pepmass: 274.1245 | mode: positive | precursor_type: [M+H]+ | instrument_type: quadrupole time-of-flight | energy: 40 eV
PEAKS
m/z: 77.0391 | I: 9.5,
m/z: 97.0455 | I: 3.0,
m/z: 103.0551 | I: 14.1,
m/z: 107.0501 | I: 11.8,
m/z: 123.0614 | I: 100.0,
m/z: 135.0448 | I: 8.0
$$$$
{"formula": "C16H16FNO2", "smiles": "c1(F)ccc(C)cc1CNCc1ccc(C(=O)O)cc1"}
